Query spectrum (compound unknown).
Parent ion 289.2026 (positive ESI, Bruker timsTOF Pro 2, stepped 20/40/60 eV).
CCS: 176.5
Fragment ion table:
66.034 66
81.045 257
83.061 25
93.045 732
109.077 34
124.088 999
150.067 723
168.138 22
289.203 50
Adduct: [M+H]+
Formula: C16H24N4O
Smiles: CN(Cc1cnccn1)C(=O)NC1CC1C1CCCCC1
